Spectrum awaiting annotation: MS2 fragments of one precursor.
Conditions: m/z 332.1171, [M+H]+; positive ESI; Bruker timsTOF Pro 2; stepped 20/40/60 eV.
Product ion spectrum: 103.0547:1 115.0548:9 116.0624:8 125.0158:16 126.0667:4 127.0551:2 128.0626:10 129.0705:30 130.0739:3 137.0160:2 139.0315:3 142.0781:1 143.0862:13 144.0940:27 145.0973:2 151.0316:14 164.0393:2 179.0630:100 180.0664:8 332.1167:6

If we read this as [M+H]+, the neutral should be 332.1171 - 1.0073 = 331.1098 Da.
Formula: C17H18ClN3O2, +3.2 ppm, RDBE 10 (one of 57 candidates at 10 ppm).
Major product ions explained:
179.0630 C11H12Cl+, loss of C6H7N3O2
151.0316 C9H8Cl+, loss of C8H11N3O2
144.0940 C11H12+, loss of C6H7ClN3O2
143.0862 C11H11+, loss of C6H8ClN3O2
129.0705 C10H9+, loss of C7H10ClN3O2
128.0626 C10H8+, loss of C7H11ClN3O2
125.0158 C7H6Cl+, loss of C10H13N3O2; chlorobenzyl
Substructures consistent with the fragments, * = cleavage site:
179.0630 *C1(c2cccc(Cl)c2)CC(C)C1
144.0940 *c1cccc(C2(*)CC(C)C2)c1
143.0862 *c1cccc(C2(*)CC(C)C2)c1
It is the C17H18ClN3O2 compound drawn as CC1CC(C(=O)Nc2nccn(C)c2=O)(c2cccc(Cl)c2)C1.
